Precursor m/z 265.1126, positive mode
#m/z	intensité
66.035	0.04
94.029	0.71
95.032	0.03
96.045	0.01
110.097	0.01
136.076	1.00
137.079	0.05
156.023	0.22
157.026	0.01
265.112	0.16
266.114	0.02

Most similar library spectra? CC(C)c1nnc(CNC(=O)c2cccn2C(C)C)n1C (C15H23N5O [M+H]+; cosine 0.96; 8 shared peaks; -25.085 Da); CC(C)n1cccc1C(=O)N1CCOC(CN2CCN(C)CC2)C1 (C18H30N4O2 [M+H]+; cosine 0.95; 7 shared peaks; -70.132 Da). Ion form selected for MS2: [M+H]+. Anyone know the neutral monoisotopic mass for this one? 264.1045. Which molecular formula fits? C12H16N4OS. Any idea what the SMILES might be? CCc1nnc(NC(=O)c2cccn2C(C)C)s1. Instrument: Bruker timsTOF Pro 2. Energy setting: stepped 20/40/60 eV. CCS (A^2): 163.8.
